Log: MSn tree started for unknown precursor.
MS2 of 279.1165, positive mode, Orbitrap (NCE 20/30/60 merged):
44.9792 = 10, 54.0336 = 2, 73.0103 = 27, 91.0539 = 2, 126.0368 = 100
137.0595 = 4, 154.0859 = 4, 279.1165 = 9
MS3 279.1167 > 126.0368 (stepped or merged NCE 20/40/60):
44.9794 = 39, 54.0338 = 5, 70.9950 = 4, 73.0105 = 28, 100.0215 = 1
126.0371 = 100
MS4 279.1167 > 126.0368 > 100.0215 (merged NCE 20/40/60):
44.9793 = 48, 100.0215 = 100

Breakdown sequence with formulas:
C14H19N2O2S+ -(C8H11NO2)-> C6H8NS+ -(C2H2)-> C4H6NS+
ADDUCT: [M+H]+
FORMULA: C14H18N2O2S
SMILES: CC(C)c1ccoc1C(=O)NC(C)c1nc(C)cs1
